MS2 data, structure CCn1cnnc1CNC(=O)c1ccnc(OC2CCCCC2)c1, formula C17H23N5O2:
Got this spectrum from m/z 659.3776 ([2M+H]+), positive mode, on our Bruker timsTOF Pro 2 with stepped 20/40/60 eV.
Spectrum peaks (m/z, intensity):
m/z	rel. int.
110.072	6
122.024	4
204.101	2
248.115	50
330.193	100
Collision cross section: 261.9
